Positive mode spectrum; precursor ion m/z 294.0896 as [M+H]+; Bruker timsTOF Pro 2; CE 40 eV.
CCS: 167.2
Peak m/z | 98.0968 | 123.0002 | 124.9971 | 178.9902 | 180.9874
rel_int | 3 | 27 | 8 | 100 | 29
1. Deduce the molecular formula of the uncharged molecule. C15H16ClNO3
2. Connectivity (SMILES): CC1CN(C(=O)c2cc3cc(Cl)ccc3o2)CC(C)O1
